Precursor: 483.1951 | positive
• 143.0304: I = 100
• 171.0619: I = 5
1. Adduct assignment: [M+H]+
2. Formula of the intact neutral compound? C24H24F2N6O3
3. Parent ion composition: C24H25F2N6O3+
4. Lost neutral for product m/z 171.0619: C15H16N6O2
5. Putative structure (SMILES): CCOc1cc(F)c(Cn2nc(-c3ncc(OC)c(Nc4ccncc4)n3)c(C)c2OC)c(F)c1
6. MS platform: Orbitrap ID-X
7. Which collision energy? NCE 60
